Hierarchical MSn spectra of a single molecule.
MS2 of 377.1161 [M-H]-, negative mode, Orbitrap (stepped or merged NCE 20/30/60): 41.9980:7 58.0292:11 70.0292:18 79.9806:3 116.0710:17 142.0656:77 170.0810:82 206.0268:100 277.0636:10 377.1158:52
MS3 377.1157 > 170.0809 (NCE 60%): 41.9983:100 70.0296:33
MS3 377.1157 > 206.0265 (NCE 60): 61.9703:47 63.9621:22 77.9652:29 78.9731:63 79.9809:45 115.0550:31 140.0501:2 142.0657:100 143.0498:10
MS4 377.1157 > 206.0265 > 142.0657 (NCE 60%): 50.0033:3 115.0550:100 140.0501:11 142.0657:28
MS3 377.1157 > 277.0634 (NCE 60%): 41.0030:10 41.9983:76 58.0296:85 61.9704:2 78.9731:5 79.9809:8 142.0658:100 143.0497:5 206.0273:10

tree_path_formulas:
C18H21N2O5S- -(C8H13NO3)-> C10H8NO2S-
{"formula": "C18H22N2O5S", "smiles": "CC(C)(CNC(=O)CCNS(=O)(=O)c1ccc2ccccc2c1)C(=O)O"}
